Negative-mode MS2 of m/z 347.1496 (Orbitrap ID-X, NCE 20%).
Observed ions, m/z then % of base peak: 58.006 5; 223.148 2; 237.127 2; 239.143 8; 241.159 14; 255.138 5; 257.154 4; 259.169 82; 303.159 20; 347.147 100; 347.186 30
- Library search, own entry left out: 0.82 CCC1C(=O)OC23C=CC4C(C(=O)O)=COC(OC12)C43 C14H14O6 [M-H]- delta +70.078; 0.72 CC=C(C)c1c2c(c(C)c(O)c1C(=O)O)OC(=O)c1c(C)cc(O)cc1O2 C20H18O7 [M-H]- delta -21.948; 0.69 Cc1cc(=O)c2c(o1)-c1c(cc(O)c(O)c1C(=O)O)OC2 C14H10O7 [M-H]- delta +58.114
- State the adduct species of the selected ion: [M-H]-
- Molecular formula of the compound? C19H24O6
- Precursor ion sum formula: C19H23O6-
- Which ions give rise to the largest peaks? 303.159 C18H23O4-; 259.169 C17H23O2-; 241.159 C17H21O-; 239.143 C17H19O-; 58.006 C2H2O2-
- NP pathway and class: Terpenoids > Diterpenoids
- What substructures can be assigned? carboxylic acid, lactone, alcohol
- Title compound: Gibberellin A54
- Elucidated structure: C=C1CC23CC1CCC2C12OC(=O)C(C)(C(O)CC1O)C2C3C(=O)O
- Typical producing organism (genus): Gibberella
